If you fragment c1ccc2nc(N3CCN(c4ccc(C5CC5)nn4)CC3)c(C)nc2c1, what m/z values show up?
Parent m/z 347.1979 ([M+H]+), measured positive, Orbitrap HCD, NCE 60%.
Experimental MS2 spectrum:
m/z (Th),Rel. Int.
44.0494,15
58.0651,17
79.0540,5
94.0649,7
108.0680,7
119.0602,11
121.0758,6
133.0759,7
135.0916,10
143.0602,42
159.0915,14
160.0868,10
162.1025,88
186.1025,100
188.1182,13
212.1184,11
